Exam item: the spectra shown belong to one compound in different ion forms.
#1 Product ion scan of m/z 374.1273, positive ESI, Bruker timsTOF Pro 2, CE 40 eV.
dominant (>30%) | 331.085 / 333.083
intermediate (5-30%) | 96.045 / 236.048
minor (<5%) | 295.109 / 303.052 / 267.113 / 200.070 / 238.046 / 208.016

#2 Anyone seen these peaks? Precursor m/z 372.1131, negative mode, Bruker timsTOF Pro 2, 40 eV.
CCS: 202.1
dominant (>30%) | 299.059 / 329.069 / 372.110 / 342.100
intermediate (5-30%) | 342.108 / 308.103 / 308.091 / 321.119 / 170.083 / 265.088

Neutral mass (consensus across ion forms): 373.1200 from 374.1273 as [M+H]+; 373.1204 from 372.1131 as [M-H]-
1. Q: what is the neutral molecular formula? C19H20ClN3O3
2. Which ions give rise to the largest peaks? from the [M-H]- precursor, 342.100 C18H17ClN3O2-; 329.069 C17H14ClN2O3-; 308.103 C17H14N3O3-; 299.059 C16H12ClN2O2-
3. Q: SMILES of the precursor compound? CN1CCc2nc(C=Cc3cc(Cl)c4c(c3)OCCCO4)[nH]c(=O)c2C1
